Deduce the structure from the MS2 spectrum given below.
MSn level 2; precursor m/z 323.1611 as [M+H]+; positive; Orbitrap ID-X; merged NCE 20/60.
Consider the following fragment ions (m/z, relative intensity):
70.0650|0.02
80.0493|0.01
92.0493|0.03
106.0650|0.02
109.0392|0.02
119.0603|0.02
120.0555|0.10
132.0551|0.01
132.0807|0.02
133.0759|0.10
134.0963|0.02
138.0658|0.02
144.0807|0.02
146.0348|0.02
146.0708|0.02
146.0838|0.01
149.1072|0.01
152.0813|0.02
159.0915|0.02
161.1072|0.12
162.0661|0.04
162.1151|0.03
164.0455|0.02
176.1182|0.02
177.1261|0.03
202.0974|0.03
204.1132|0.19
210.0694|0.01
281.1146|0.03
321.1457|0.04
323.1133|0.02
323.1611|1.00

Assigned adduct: [M+H]+. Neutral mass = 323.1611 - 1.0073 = 322.1538 Da.
A 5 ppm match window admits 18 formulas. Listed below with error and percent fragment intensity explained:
C17H18N6O -1.2 ppm, 96%
C9H20ClFN10 -2.1 ppm, 62%
C14H19FN6O2 -4.7 ppm, 93%
The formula C17H18N6O best accounts for the observed fragments, at -1.2 ppm and RDBE 12.
Fragments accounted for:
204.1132 C11H14N3O+, loss of C6H5N3
162.0661 C8H8N3O+, loss of C9H11N3
161.1072 C10H13N2+, loss of C7H6N4O
133.0759 C8H9N2+, loss of C9H10N4O
120.0555 C6H6N3+, loss of C11H13N3O
Proposed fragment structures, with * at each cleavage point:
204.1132 *C(=O)NCc1ccnc(N2CCCC2)c1
161.1072 *Cc1ccnc(N2CCCC2)c1
120.0555 *c1ccc2nccn2n1
Final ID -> O=C(NCc1ccnc(N2CCCC2)c1)c1ccc2nccn2n1 | C17H18N6O
